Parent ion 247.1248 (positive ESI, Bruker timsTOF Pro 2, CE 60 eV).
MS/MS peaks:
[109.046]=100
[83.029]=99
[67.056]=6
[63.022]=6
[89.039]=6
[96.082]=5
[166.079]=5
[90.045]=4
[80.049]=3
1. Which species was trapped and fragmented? [M+H]+
2. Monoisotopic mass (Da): 246.1168
3. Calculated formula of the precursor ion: C14H16FN2O+
4. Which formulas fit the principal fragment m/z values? 109.046 C7H6F+; 96.082 C6H10N+; 90.045 C7H6+; 89.039 C7H5+; 67.056 C5H7+; 63.022 C5H3+
5. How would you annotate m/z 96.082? C6H10N+
6. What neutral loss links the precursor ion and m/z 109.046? C7H10N2O
7. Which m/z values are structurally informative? 109.046 = fluorobenzyl
8. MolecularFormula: C14H15FN2O
9. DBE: 8
10. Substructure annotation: amide, nitrile, benzene ring, aryl fluoride
11. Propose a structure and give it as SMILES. N#CC1(C(=O)NCc2ccc(F)cc2)CCCC1
